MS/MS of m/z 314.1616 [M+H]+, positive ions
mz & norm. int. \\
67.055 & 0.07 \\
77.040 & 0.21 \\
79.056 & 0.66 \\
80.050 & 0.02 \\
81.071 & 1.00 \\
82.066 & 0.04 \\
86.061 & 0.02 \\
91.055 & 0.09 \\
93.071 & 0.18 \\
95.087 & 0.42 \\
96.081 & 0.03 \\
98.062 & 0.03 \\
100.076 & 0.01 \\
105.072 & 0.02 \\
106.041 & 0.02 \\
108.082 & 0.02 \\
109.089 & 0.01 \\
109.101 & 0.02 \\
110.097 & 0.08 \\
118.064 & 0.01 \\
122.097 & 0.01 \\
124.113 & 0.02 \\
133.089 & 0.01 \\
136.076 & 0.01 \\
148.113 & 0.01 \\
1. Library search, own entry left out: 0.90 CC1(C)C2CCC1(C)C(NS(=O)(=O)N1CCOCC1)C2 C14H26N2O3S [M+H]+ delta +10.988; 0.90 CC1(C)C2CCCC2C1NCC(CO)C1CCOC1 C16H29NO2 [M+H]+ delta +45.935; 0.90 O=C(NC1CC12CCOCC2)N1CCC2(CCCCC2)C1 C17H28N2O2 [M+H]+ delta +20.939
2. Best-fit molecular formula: C16H19N5O2
3. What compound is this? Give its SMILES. C1CCC1C1CCN(C(=O)c2nc(-c3cnccn3)no2)CC1
4. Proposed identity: 2-[5-(4-cyclobutylpiperidine-1-carbonyl)-1,2,4-oxadiazol-3-yl]pyrazine
5. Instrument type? Bruker timsTOF Pro 2
6. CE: 60 eV
7. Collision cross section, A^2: 180.5
